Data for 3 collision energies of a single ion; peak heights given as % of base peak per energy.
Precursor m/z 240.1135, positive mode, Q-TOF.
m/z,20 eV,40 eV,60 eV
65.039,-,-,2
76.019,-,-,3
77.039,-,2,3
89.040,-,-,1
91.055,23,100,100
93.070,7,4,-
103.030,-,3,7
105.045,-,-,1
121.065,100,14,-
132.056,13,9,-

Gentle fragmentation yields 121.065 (C8H9O+) as the main ion, while stronger fragmentation makes 91.055 (C7H7+) the main ion.
By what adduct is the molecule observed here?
[M+H]+
Peak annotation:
132.056 C7H6N3+, 121.065 C8H9O+, 91.055 C7H7+
Identify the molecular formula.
C14H13N3O
Canonical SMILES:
COc1ccccc1CNc1ccc(C#N)cn1
